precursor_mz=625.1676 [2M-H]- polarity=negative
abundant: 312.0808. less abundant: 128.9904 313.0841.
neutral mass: 313.0881
formula: C15H17ClFNO3
precursor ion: C30H33Cl2F2N2O6-
smiles: O=C(O)CCC1CCCN(C(=O)c2cc(Cl)ccc2F)C1
instrument: Bruker timsTOF Pro 2
collision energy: stepped 20/40/60 eV
ccs: 232.3
